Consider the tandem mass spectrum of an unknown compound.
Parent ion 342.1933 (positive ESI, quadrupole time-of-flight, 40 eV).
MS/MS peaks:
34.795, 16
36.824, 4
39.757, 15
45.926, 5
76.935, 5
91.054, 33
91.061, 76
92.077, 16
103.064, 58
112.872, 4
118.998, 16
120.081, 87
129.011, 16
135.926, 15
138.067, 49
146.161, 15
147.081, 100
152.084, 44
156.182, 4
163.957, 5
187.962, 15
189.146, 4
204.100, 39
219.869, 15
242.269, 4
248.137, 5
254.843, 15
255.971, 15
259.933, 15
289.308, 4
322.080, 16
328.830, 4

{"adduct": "[M+H]+", "neutral_mass": "341.1852", "precursor_ion": "C18H24N5O2+", "formula": "C18H23N5O2", "rdbe": "10", "smiles": "Cc1cc(NC(=O)NC(Cc2ccccc2)C(=O)NC2CC2)n(C)n1"}
